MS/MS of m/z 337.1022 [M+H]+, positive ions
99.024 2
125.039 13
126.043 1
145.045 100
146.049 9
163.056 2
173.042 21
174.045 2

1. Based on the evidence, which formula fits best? C16H17FN2O3S
2. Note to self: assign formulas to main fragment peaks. 145.045 C10H6F+
3. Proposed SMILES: NS(=O)(=O)C1CCCN(C(=O)c2ccc(F)c3ccccc23)C1
4. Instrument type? Bruker timsTOF Pro 2
5. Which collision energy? 60 eV
6. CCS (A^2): 171.2
